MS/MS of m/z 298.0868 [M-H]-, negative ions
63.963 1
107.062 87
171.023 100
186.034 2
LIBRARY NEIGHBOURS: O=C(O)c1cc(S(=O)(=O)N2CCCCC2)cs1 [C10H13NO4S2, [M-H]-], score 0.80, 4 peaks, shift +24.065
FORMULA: C12H17N3O4S
FRAGMENTS: 171.023 C6H7N2O2S-; 107.062 C6H7N2-
SMILES: O=C(O)C1CCCCN1S(=O)(=O)c1cnc2n1CCC2
INSTRUMENT: Bruker timsTOF Pro 2
COLLISION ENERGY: 40 eV
CCS: 164.5
